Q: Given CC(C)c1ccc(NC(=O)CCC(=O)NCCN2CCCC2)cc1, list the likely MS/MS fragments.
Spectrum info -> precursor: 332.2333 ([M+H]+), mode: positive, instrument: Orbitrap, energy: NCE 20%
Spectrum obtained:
332.2329|100 / 314.2224|10 / 261.1594|15 / 243.1489|4 / 197.1282|13 / 180.1381|3 / 126.0546|8 / 115.1227|2 / 98.0961|10
